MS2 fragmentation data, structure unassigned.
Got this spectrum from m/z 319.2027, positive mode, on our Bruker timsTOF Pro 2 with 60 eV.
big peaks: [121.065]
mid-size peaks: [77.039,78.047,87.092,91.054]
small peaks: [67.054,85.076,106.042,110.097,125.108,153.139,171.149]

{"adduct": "[M+H]+", "formula": "C18H26N2O3", "smiles": "COc1ccc(CC(=O)N2CCN(C3CCCC3O)CC2)cc1"}
